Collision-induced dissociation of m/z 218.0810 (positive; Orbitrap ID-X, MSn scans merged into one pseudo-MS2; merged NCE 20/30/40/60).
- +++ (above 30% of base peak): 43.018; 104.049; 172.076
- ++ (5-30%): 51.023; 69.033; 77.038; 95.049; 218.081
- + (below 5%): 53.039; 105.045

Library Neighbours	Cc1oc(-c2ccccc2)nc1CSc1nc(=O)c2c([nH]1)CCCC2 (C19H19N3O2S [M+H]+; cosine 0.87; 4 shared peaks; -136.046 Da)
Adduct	[M+H]+
Formula	C12H11NO3
Fragments	172.076 C11H10NO+; 77.038 C6H5+; 43.018 C2H3O+
Diagnostic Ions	77.038 = phenyl
Smiles	Cc1oc(-c2ccccc2)nc1CC(=O)O
